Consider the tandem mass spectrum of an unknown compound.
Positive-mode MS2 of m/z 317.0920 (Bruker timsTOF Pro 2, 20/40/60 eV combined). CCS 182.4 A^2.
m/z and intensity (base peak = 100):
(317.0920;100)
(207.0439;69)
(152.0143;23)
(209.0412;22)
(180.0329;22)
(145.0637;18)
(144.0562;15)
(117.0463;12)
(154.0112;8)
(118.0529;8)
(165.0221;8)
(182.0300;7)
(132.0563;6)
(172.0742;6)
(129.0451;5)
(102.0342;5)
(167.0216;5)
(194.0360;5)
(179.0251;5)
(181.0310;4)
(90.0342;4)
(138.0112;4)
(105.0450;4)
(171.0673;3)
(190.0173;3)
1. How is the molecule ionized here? [M+H]+
2. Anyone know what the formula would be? C14H13ClN6O
3. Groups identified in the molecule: aniline nitrogen; benzene ring; aryl chloride
4. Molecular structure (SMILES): Clc1cc(NCc2noc(C3CC3)n2)ccc1-n1cncn1
